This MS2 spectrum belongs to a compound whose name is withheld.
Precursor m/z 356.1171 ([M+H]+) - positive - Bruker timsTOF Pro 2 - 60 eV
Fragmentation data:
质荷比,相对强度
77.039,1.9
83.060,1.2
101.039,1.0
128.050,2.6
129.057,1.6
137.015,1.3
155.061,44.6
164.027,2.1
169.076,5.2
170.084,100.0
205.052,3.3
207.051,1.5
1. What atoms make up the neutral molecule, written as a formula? C19H18ClN3O2
2. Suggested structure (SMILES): Cn1ccnc1C(NC(=O)COc1ccccc1)c1ccc(Cl)cc1
